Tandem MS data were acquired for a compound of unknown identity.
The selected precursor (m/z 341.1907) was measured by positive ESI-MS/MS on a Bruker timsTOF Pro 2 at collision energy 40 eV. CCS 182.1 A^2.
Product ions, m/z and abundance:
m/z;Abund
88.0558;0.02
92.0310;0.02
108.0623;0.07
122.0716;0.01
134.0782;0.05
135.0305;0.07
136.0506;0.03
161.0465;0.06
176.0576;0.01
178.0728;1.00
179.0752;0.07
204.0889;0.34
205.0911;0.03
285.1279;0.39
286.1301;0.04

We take [M+H]+, so the intact neutral weighs 341.1907 - 1.0073 = 340.1834 Da.
Even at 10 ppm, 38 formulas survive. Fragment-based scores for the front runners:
C13H27F2N4O2P -1.6 ppm, 73%
C15H22F2N6O +3.3 ppm, 98%
C15H30F2N2S2 +4.6 ppm, 92%
Taking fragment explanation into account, C15H22F2N6O ranks highest (+3.3 ppm; RDBE 7).
Product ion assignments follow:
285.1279 C11H15F2N6O+, loss of butene (C4H8)
204.0889 C9H10N5O+, loss of C6H13F2N
178.0728 C7H8N5O+, loss of C8H15F2N
135.0305 C5H3N4O+, loss of C10H20F2N2
108.0623 C4H8F2N+, loss of C11H15N5O
Cleaved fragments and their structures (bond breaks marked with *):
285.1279 *n1ncc2c(=O)[nH]c(N3CCN(CC(F)F)CC3)nc21
204.0889 *N(*)c1nc2c(cnn2C(C)(C)C)c(=O)[nH]1
135.0305 *c1nc2c(cnn2*)c(=O)[nH]1
The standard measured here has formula C15H22F2N6O and structure CC(C)(C)n1ncc2c(=O)[nH]c(N3CCN(CC(F)F)CC3)nc21.
